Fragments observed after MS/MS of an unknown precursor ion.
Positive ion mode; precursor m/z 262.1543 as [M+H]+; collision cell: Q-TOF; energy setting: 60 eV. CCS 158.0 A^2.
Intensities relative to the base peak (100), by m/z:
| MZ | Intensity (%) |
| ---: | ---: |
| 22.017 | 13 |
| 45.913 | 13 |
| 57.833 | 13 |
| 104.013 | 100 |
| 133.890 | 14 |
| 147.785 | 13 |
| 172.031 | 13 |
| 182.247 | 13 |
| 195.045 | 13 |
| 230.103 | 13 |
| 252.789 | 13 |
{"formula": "C14H19N3O2", "smiles": "CC(N(C)C(=O)c1cccc(C(N)=O)n1)C1(C)CC1", "name": "N2-methyl-N2-[1-(1-methylcyclopropyl)ethyl]pyridine-2,6-dicarboxamide"}
